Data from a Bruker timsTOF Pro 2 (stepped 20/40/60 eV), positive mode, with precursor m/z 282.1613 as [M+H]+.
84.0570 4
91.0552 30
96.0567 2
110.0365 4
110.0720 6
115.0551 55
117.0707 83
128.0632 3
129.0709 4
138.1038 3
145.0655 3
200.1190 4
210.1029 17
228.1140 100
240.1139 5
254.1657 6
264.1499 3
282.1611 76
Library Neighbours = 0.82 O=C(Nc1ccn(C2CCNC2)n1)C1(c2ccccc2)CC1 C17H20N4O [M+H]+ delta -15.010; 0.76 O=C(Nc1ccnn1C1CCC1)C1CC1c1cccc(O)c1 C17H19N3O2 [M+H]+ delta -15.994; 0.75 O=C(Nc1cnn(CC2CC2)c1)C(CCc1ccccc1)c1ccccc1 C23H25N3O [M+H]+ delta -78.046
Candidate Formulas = C15H24NO2P (-1.6 ppm), C17H19N3O (+4.3 ppm), C13H25ClFNO2 (-6.3 ppm), C14H23N3OS (-7.7 ppm); 14 CHNOPSFCl formulas within 10 ppm
Formula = C17H19N3O
Fragments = 228.1140 C13H14N3O+, 210.1029 C13H12N3+, 117.0707 C9H9+, 115.0551 C9H7+, 91.0552 C7H7+
Groups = amide; benzene ring; pyrazole
Smiles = N(C(=O)C1(c2ccccc2)CC1)c1ccnn1CC1CC1
